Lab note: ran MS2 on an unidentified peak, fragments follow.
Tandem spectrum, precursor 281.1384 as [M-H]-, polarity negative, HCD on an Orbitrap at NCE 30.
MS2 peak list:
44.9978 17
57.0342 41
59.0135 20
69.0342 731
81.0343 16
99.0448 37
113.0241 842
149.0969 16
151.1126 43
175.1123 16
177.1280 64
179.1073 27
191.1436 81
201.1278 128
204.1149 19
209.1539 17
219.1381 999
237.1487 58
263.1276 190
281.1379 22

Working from [M-H]-: M = 281.1384 + 1.0073 = 282.1457 Da.
5 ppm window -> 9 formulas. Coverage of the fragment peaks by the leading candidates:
C9H23N4O4P -0.1 ppm, 100%
C10H23ClN4O3 -0.7 ppm, 69%
C8H19FN6O4 +1.8 ppm, 64%
C13H24F2O2S -2.9 ppm, 60%
C15H22O5 -3.7 ppm, 100%
Rather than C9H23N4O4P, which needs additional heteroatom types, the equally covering C15H22O5 is selected (-3.7 ppm, RDBE 5).
Given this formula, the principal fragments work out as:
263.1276 C15H19O4-, loss of water (H2O)
219.1381 C14H19O2-, loss of CH2O3
201.1278 C14H17O-, loss of CH4O4
191.1436 C13H19O-, loss of C2H2O4
177.1280 C12H17O-, loss of C3H4O4
113.0241 C5H5O3-, loss of C10H16O2
69.0342 C4H5O-, loss of C11H16O4
Product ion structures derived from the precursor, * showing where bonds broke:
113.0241 *CC1=C(*)C(O)OC1=O
Typical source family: Russulaceae
Our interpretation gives Lactarolide a (C15H22O5): CC1(C)CC2C(O)C3=C(CC(C)(O)C2C1)C(=O)OC3O
